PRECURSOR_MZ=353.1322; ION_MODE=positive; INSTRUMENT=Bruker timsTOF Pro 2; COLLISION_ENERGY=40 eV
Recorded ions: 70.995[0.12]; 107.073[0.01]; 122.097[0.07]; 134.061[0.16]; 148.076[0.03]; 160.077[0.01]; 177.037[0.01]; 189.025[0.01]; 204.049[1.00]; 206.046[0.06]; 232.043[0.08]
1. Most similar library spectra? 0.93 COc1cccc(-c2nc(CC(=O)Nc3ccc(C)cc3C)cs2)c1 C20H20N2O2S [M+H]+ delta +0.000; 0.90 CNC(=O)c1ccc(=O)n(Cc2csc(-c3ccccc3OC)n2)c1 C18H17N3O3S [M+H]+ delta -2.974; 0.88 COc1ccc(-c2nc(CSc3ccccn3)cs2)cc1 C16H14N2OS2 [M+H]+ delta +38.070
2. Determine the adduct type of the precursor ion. [M+H]+
3. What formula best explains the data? C20H20N2O2S
4. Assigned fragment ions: 232.043 C12H10NO2S+, 204.049 C11H10NOS+, 134.061 C8H8NO+
5. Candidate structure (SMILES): c1ccc(OC)cc1-c1nc(CC(=O)Nc2cc(C)ccc2C)cs1
